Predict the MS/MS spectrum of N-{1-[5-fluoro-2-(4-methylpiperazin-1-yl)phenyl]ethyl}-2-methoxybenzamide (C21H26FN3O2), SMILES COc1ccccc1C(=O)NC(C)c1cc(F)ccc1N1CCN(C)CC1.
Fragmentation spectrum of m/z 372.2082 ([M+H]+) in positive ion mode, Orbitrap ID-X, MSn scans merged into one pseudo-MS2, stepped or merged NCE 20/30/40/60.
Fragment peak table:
Major, over 30%	178.1027 [C11H13FN+]; 221.1450 [C13H18FN2+]; 135.0441 [C8H7O2+]; 92.0256; 162.0713 [C10H9FN+]; 63.0229 [C5H3+]; 70.0651 [C4H8N+]; 95.0491 [C6H7O+]
